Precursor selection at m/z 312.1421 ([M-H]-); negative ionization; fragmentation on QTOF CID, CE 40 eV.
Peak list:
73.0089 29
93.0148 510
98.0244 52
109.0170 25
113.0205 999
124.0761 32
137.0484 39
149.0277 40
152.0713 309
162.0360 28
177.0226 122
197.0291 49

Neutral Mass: 313.1489
Precursor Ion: C16H20F2NO3-
Formula: C16H21F2NO3
Smiles: CCOC1CC(CO)(NC(=O)c2cc(F)ccc2F)C1(C)C
